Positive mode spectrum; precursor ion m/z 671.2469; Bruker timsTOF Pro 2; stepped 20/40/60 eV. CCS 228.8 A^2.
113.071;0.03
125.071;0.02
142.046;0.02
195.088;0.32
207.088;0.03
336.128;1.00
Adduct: [2M+H]+
Formula: C15H15F2N5O2
Smiles: Cc1c(NC(=O)C2CC(=O)N(c3cc(F)cc(F)c3)C2)nnn1C
